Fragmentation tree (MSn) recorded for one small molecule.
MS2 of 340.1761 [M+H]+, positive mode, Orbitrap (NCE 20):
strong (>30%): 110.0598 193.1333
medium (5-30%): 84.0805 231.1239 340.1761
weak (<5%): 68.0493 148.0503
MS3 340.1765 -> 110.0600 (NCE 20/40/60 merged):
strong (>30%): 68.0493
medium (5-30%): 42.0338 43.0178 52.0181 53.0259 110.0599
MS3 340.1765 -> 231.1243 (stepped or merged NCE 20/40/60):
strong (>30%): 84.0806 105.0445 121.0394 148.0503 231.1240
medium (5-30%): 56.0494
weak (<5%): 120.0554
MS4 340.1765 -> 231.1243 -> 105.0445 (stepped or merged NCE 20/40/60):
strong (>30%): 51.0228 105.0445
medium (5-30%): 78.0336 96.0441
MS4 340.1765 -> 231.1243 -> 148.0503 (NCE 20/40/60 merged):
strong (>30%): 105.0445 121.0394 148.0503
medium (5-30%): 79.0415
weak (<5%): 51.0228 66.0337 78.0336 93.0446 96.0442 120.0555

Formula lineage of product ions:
C18H22N5O2+ -(C12H14N4O)-> C6H8NO+
C18H22N5O2+ -(C6H7NO)-> C12H15N4O+ -(C6H10N2O)-> C6H5N2+
C18H22N5O2+ -(C6H7NO)-> C12H15N4O+ -(C5H9N)-> C7H6N3O+
formula	C18H21N5O2
name	3-(5-{1-[(3,5-DIMETHYL-1,2-OXAZOL-4-YL)METHYL]PIPERIDIN-2-YL}-1,2,4-OXADIAZOL-3-YL)PYRIDINE
smiles	Cc1noc(C)c1CN1CCCCC1c1nc(-c2cccnc2)no1
